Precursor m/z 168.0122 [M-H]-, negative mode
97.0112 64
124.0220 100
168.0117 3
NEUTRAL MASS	169.0197
CANDIDATE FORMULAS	C7H7NO2S (-1.6 ppm), C5HF2N5 (-3.1 ppm), C4H5F2NO4 (+4.8 ppm)
FORMULA	C7H7NO2S
PRECURSOR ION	C7H6NO2S-
FRAGMENTS	124.0220 C6H6NS-
NEUTRAL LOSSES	CO2 (carbon dioxide) to 124.0220
GROUPS	carboxylic acid, thiazole
SMILES	O=C(O)c1scnc1C1CC1
INSTRUMENT	Orbitrap ID-X
COLLISION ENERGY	NCE 20%
